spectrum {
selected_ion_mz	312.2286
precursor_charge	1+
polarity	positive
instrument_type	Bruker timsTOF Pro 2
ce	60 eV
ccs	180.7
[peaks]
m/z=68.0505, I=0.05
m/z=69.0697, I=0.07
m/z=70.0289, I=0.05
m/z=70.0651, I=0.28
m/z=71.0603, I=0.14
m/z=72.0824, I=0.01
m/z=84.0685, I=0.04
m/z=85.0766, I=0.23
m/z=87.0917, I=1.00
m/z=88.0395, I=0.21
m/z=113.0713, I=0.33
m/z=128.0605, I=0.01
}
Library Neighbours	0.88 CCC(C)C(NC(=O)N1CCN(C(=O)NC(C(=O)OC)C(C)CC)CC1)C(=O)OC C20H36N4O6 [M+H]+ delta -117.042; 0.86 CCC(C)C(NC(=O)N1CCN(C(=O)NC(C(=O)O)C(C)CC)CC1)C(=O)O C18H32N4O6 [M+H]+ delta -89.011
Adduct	[M+H]+
Formula	C16H29N3O3
Fragments	113.0713 C5H9N2O+, 88.0395 C3H6NO2+, 87.0917 C4H11N2+, 85.0766 C4H9N2+, 70.0651 C4H8N+
Rdbe	4
Groups	urea; carbamate; piperazine
Smiles	CCOC(=O)N1CCN(C(=O)NC2CCC(C)CC2C)CC1
